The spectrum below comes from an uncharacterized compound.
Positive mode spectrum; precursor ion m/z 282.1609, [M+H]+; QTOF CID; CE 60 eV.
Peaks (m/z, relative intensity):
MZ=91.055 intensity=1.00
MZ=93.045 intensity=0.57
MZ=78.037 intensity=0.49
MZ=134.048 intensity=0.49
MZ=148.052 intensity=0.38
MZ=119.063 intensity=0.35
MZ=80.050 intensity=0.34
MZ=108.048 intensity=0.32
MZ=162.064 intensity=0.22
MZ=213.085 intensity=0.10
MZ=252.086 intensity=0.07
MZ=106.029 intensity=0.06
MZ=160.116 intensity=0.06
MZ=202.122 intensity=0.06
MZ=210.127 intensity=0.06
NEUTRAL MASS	281.1528
FORMULA	C17H19N3O
RDBE	10
GROUPS	secondary amine, benzene ring, pyridine
SMILES	Cc1noc2ncc(CNC(C)(C)c3ccccc3)cc12
